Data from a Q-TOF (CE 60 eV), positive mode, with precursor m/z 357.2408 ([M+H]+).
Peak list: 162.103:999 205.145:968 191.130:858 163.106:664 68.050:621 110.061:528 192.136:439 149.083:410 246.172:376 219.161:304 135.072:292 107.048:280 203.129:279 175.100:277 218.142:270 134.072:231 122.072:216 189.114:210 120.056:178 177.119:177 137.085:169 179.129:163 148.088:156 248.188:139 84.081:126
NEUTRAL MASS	356.2325
FORMULA	C19H28N6O
RDBE	9
NAME	4-{4-[(3,5-dimethyl-1,2-oxazol-4-yl)methyl]piperazin-1-yl}-2-(piperidin-1-yl)pyrimidine
SMILES	C(c1c(C)noc1C)N1CCN(c2ccnc(N3CCCCC3)n2)CC1
